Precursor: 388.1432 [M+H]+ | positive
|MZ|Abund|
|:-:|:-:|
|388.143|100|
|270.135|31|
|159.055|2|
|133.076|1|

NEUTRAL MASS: 387.1365
FORMULA: C18H21N5O3S
FRAGMENTS: 270.135 C14H16N5O+
SMILES: n1(C2CCS(=O)(=O)C2)nc(C)c(NC(=O)c2ccc3c(c2)ncn3C)c1C
INSTRUMENT: Orbitrap ID-X
COLLISION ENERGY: NCE 20
